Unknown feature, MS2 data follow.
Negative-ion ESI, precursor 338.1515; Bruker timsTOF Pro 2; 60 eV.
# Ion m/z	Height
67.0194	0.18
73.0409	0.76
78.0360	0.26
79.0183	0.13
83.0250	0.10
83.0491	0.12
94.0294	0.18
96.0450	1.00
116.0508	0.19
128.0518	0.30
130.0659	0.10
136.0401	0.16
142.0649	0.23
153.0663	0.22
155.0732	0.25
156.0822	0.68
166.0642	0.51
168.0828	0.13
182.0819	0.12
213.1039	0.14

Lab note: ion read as [M-H]-, so M = 338.1515 + 1.0073 = 339.1588 Da.
10 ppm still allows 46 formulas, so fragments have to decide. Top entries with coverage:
C12H21N9OS -0.6 ppm, 100%
C19H21N3O3 +1.4 ppm, 100%
C16H22FN3O4 -1.9 ppm, 100%
C13H22N7O2P +4.5 ppm, 100%
Result: C19H21N3O3 (+1.4 ppm, RDBE 11). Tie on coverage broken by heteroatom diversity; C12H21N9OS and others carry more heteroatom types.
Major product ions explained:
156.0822 C11H10N-, loss of C8H10N2O3
153.0663 C7H9N2O2-, loss of C12H11NO
128.0518 C9H6N-, loss of C10H14N2O3
116.0508 C8H6N-, loss of C11H14N2O3
96.0450 C5H6NO-, loss of C14H14N2O2
78.0360 C5H4N-, loss of C14H16N2O3
73.0409 C2H5N2O-, loss of C17H15NO2
Likely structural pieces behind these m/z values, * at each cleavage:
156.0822 *CCCc1c[nH]c2ccccc12
153.0663 *NCC(=O)NCc1ccco1
128.0518 *Cc1c[nH]c2ccccc12
116.0508 *c1c[nH]c2ccccc12
Assigned: N-({[(furan-2-yl)methyl]carbamoyl}methyl)-4-(1H-indol-3-yl)butanamide / C19H21N3O3 / C(NC(=O)CCCc1c[nH]c2ccccc12)C(=O)NCc1ccco1
